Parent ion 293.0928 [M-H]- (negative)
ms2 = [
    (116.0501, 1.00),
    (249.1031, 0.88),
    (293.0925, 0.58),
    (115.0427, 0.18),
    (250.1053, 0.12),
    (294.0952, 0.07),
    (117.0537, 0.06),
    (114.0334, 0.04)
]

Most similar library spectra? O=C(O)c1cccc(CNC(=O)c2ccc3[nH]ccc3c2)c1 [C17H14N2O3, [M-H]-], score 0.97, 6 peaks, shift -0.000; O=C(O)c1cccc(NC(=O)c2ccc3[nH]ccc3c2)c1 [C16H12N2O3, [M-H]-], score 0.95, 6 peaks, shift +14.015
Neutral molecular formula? C17H14N2O3
Does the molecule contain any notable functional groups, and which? carboxylic acid; amide; benzene ring; indole
Structure, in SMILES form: c1c[nH]c2cc(C(=O)Nc3cc(C(=O)O)ccc3C)ccc12
Instrument: Bruker timsTOF Pro 2
Which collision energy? 20/40/60 eV combined
Collision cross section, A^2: 185.6
